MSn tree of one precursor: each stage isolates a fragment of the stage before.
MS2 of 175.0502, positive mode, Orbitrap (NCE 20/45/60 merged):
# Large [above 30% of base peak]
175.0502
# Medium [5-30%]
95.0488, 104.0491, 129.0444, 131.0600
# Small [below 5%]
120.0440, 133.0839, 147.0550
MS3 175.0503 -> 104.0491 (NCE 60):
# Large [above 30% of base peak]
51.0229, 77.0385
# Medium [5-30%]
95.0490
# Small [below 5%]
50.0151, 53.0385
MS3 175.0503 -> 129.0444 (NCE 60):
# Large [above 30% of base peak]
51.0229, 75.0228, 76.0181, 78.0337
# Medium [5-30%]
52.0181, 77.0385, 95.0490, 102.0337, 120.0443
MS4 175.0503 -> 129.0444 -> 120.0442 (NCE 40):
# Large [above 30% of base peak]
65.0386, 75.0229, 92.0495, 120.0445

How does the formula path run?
C9H7N2O2+ -(CH2O2)-> C8H5N2+
{"adduct": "[M+H]+", "formula": "C9H6N2O2", "name": "Quinoxaline-6-carboxylic acid", "smiles": "O=C(O)c1ccc2nccnc2c1"}
